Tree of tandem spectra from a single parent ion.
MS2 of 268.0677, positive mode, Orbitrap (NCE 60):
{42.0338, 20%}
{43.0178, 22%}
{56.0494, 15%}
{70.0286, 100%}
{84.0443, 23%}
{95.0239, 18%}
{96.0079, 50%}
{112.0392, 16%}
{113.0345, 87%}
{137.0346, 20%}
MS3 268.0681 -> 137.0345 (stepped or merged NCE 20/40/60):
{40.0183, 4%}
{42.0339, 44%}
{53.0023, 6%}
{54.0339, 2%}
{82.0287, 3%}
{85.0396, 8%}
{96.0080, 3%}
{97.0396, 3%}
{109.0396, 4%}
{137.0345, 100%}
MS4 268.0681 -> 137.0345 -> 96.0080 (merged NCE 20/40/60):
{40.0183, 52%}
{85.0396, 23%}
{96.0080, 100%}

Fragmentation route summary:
C9H10N5O5+ -(C3H5N3O3)-> C6H5N2O2+ -(C2H3N)-> C4H2NO2+
- Precursor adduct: [M+H]+
- Formula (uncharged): C9H9N5O5
- Candidate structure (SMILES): [N-]=[N+]=NC1(CO)OC2C(Oc3nc(=O)ccn32)C1O
